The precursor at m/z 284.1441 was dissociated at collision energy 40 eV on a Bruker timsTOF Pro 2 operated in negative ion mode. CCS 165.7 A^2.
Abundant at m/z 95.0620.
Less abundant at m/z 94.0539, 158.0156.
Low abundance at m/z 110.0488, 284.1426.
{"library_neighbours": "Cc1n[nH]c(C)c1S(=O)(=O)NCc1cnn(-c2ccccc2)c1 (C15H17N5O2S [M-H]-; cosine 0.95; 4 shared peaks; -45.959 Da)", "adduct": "[M-H]-", "formula": "C13H23N3O2S", "fragments": "158.0156 C5H6N2O2S-, 95.0620 C5H7N2-, 94.0539 C5H6N2-", "smiles": "CCC1CCCC(NS(=O)(=O)c2c(C)n[nH]c2C)C1"}
